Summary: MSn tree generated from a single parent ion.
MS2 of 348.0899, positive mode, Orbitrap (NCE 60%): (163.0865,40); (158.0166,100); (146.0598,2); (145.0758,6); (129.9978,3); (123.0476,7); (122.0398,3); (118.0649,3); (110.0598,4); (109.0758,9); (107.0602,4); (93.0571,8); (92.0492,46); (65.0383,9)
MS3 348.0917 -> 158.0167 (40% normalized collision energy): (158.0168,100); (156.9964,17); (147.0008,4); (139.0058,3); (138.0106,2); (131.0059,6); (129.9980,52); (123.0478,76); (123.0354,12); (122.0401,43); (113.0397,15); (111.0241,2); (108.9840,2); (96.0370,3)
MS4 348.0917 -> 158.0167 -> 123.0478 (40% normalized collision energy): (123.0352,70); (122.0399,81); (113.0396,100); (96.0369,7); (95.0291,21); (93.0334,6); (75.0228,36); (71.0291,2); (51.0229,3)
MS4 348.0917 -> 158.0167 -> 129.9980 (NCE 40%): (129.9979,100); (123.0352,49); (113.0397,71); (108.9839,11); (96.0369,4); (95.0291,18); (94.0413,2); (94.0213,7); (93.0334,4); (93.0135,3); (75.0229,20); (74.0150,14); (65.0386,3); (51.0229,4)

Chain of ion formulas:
C17H16ClFN3O2+ -(C10H10N2O2)-> C7H6ClFN+ -(Cl)-> C7H6FN+
C17H16ClFN3O2+ -(C10H10N2O2)-> C7H6ClFN+ -(CH2N)-> C6H4ClF+
What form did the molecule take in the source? [M+H]+. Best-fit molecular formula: C17H15ClFN3O2. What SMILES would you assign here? O=C(NCc1cccnc1)C1CC(=O)N(c2ccc(Cl)c(F)c2)C1. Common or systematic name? EiM08-09420.
